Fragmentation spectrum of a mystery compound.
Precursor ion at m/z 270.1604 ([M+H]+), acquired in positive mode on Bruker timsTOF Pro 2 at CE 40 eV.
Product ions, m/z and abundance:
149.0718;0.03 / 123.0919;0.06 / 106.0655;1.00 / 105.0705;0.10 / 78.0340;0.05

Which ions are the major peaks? 123.0919 C7H11N2+; 106.0655 C7H8N+; 105.0705 C8H9+. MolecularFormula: C16H19N3O. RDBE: 9. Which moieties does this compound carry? urea, benzene ring, pyridine. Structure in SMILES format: CC(NC(=O)NC(C)c1ccccn1)c1ccccc1.
